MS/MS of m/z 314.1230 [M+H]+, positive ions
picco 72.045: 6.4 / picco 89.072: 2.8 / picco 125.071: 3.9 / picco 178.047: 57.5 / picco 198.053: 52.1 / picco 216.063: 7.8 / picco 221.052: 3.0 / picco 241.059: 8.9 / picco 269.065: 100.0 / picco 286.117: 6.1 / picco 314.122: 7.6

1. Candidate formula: C13H14F3N5O
2. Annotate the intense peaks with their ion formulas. 269.065 C11H8F3N4O+, 72.045 C3H6NO+
3. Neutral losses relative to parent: C2H7N (dimethylamine or ethylamine) to 269.065
4. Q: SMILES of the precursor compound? CN(C)C(=O)NCc1cn(-c2ccccc2C(F)(F)F)nn1
5. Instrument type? Bruker timsTOF Pro 2
6. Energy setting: 20 eV
7. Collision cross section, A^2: 166.2
